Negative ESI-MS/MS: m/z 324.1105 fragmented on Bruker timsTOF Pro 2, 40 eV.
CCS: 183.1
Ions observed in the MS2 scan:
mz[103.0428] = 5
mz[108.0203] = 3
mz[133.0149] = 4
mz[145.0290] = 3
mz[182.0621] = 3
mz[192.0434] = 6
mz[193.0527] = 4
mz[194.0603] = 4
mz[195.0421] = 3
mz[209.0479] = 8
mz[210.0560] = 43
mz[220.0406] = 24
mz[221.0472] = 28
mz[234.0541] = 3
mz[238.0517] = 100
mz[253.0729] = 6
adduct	[M-H]-
precursor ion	C16H14N5O3-
fragments	238.0517 C14H8NO3-, 220.0406 C14H6NO2-, 210.0560 C13H8NO2-, 194.0603 C13H8NO-, 103.0428 C7H5N-
formula	C16H15N5O3
smiles	c1ccc(C(=O)Nc2cccc(-c3nnn[nH]3)c2)c(OC)c1OC
